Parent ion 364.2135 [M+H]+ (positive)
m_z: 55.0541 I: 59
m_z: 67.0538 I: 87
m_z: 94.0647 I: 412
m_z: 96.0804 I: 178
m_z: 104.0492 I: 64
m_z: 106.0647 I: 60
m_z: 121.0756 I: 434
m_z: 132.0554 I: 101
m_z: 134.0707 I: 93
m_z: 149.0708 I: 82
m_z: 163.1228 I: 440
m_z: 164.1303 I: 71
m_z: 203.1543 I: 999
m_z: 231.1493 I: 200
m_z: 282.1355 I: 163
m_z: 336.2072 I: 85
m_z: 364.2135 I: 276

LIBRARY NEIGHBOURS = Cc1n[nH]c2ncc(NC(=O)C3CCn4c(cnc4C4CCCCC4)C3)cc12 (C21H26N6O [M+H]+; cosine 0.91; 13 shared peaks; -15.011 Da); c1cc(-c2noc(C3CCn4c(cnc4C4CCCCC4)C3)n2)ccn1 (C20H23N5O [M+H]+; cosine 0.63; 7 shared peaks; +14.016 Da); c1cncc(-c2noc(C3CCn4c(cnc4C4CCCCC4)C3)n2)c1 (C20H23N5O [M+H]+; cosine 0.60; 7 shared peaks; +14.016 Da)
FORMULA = C21H25N5O
FRAGMENTS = 282.1355 C15H16N5O+, 231.1493 C14H19N2O+, 203.1543 C13H19N2+, 163.1228 C10H15N2+, 121.0756 C7H9N2+
SMILES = O=C(Nc1ccc2[nH]ncc2c1)C1CCn2c(cnc2C2CCCCC2)C1
INSTRUMENT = Orbitrap ID-X
COLLISION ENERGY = NCE 60
